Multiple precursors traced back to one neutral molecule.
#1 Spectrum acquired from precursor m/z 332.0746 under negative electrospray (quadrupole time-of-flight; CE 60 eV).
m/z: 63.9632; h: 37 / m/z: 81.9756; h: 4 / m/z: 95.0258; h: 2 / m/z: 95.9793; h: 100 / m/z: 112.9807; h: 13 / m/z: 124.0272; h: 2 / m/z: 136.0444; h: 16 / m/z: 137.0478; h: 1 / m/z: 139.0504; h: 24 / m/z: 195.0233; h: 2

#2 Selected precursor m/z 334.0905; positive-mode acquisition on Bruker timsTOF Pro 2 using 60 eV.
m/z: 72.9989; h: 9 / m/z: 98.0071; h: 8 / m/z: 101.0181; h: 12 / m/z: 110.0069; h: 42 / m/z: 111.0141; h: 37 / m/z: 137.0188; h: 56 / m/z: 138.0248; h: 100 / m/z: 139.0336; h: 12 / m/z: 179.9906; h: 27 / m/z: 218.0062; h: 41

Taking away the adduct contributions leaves 333.0819 from 332.0746 as [M-H]-, 333.0832 from 334.0905 as [M+H]+.
Formula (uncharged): C12H19N3O4S2
What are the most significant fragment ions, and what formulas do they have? from the [M-H]- precursor, 136.0444 C4H10NO2S-, 95.9793 C3N2S-, 81.9756 C3NS-, 63.9632 O2S-
Which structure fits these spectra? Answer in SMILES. S(=O)(=O)(NC(C)(C)C)c1cnc(NC(=O)C2CC2OC)s1
Proper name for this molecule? rac-(1R,2R)-N-[5-(tert-butylsulfamoyl)-1,3-thiazol-2-yl]-2-methoxycyclopropane-1-carboxamide
